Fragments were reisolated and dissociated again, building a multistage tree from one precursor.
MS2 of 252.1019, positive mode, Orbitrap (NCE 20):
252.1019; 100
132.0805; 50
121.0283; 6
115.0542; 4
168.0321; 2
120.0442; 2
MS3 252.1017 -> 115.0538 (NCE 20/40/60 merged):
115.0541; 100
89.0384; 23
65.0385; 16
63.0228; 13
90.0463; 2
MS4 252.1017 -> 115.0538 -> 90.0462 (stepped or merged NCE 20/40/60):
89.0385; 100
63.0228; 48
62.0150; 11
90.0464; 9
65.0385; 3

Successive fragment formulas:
C16H14NO2+ -(C7H7NO2)-> C9H7+ -(C2H)-> C7H6+
Question: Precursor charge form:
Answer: [M+H]+
Question: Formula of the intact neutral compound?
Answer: C16H13NO2
Question: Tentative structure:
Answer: c1ccc(C2=NC3c4ccccc4CC3O2)c(O)c1
